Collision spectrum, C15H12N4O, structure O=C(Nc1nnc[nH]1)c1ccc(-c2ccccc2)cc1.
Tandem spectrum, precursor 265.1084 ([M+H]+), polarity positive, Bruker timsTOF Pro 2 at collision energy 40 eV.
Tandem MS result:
111.030 Th, 0.04 C3H3N4O+
151.055 Th, 0.06 C12H7+
152.063 Th, 0.42 C12H8+
153.070 Th, 1.00 C12H9+
155.085 Th, 0.04 C12H11+
179.074 Th, 0.09 C13H9N+
181.066 Th, 0.83 C13H9O+
247.098 Th, 0.09 C15H11N4+
CCS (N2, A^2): 166.6
